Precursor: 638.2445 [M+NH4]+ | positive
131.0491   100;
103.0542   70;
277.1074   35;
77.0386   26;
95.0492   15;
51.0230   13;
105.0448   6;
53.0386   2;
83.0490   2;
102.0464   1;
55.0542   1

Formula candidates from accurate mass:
C36H28N8OS (0.0 ppm), C30H36O14 (+0.3 ppm), C24H29FN10O9 (+0.6 ppm), C22H34ClF5N8O3S (+3.8 ppm), C20H35ClF2N8O10 (-4.2 ppm); 447 CHNOPSFCl formulas within 5 ppm
Neutral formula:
C30H36O14
Major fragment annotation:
277.1074 C15H17O5+, 131.0491 C9H7O+, 103.0542 C8H7+, 95.0492 C6H7O+, 77.0386 C6H5+, 51.0230 C4H3+
Determine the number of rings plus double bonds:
13
Instrument:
Orbitrap ID-X, MSn scans merged into one pseudo-MS2
Energy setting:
merged NCE 15/20/40/60
